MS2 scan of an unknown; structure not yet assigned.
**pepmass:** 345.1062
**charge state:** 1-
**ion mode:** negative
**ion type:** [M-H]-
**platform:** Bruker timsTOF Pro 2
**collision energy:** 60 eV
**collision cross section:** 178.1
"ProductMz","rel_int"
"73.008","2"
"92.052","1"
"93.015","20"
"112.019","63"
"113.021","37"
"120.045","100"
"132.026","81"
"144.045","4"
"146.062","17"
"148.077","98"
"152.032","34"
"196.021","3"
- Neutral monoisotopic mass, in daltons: 346.1129
- Can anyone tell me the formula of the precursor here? C18H15F2N2O3-
- Dominant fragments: 196.021 C9H4F2NO2-, 152.032 C8H4F2N-, 148.077 C9H10NO-, 144.045 C9H6NO-, 132.026 C8H3FN-, 120.045 C7H6NO-, 113.021 C6H3F2-, 112.019 C8H2N-
- Formula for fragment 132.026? C8H3FN-
- what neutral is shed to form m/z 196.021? C9H11NO
- Formula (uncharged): C18H16F2N2O3
- Determine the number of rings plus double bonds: 11
- Functional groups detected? amide, phenol, benzene ring, aryl fluoride
- Top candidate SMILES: O=C(NCC(=O)N1CCCc2cccc(O)c21)c1cc(F)cc(F)c1
